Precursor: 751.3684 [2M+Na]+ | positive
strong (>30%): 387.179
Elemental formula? C21H24N4O2. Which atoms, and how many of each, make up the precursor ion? C42H48N8NaO4+. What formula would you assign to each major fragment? 387.179 C21H24N4NaO2+. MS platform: Bruker timsTOF Pro 2. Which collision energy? 60 eV. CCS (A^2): 268.2.
